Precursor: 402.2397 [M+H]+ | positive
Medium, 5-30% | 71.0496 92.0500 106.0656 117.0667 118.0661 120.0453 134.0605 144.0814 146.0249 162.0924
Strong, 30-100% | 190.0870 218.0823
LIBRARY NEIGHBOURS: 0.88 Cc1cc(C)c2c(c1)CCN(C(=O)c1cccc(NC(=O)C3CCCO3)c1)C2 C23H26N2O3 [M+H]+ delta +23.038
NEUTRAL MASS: 401.2315
FORMULA: C22H31N3O4
SMILES: O=C(Nc1cccc(C(=O)N2CCC(CN3CCOCC3)CC2)c1)C1CCCO1
INSTRUMENT: Bruker timsTOF Pro 2
COLLISION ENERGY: 60 eV
CCS: 195.9
